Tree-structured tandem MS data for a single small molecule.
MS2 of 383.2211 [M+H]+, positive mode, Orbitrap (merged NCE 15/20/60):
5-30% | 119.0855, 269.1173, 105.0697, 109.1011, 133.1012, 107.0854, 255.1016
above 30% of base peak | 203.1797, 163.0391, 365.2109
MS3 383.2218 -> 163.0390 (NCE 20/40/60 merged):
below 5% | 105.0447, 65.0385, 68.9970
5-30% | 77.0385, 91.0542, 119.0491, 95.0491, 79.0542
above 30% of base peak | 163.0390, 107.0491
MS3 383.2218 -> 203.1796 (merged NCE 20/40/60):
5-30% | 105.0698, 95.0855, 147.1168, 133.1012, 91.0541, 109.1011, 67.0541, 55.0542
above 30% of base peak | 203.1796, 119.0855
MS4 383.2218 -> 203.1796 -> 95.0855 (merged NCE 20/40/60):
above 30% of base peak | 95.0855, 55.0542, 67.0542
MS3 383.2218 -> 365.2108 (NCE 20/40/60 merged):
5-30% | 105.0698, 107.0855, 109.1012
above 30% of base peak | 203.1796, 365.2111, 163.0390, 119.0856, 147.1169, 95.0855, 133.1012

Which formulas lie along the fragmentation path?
C24H31O4+ -(C15H24O)-> C9H7O3+
C24H31O4+ -(C9H8O4)-> C15H23+ -(C8H12)-> C7H11+
C24H31O4+ -(H2O)-> C24H29O3+
Question: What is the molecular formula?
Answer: C24H30O4
Question: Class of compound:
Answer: Coumarins and derivatives
Question: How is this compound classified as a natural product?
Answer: Shikimates and Phenylpropanoids / Coumarins
Question: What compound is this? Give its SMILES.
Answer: CC1=CCC2C(C)(C)C(O)CCC2(C)C1COc1ccc2ccc(=O)oc2c1
Question: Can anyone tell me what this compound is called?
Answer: (3'alpha,5'alpha,9'xi,10'beta)-O-(3-Hydroxy-7-drimen-11-yl)umbelliferone
Question: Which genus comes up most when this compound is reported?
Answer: Ferula
